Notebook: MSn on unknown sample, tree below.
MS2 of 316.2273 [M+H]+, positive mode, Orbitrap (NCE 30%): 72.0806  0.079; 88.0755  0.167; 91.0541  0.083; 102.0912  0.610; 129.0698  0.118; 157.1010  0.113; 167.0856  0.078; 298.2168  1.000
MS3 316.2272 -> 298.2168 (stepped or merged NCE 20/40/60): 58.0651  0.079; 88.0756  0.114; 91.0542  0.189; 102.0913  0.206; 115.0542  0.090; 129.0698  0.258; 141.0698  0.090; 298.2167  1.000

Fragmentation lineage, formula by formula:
C20H30NO2+ -(H2O)-> C20H28NO+
1. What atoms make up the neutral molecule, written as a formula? C20H29NO2
2. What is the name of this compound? 1-cyclopentyl-5-[ethyl(2-hydroxyethyl)amino]-1-phenylpent-3-yn-1-ol
3. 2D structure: CCN(CC#CCC(O)(c1ccccc1)C1CCCC1)CCO
